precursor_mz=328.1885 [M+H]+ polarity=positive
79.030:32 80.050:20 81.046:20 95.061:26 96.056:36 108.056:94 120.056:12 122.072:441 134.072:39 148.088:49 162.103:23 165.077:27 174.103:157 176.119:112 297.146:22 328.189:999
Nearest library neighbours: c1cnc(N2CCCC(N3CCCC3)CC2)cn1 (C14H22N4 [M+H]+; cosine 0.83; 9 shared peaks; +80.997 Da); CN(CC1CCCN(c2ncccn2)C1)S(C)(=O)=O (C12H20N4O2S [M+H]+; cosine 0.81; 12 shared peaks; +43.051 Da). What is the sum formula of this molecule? C16H21N7O. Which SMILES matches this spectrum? CNC(=O)c1ccc(NCC2CCCN(c3ncccn3)C2)nn1. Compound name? N-methyl-6-({[1-(pyrimidin-2-yl)piperidin-3-yl]methyl}amino)pyridazine-3-carboxamide. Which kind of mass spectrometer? Bruker timsTOF Pro 2. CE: stepped 20/40/60 eV. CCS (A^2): 177.4.
